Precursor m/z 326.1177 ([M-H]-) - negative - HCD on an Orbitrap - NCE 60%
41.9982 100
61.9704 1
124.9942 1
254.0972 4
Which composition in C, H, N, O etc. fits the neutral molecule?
C14H21N3O4S
Determine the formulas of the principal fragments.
254.0972 C11H16N3O2S-, 41.9982 CNO-
Calc. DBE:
6
What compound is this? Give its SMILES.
c1(S(=O)(=O)NC(=O)OCC)cnccc1NC1CCCCC1
